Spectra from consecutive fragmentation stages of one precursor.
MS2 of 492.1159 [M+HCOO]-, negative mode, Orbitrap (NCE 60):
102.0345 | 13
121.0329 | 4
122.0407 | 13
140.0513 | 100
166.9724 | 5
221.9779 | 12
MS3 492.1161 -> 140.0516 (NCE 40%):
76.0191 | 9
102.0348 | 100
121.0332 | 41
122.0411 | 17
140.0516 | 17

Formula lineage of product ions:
C23H24ClFN3O4S- -(C16H17ClN2O3S)-> C7H7FNO-
{"formula": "C22H23ClFN3O2S", "smiles": "CC(C)(C)c1nc(-c2cccc(Cl)c2)c(CNC(=O)Nc2ccc(CO)c(F)c2)s1"}
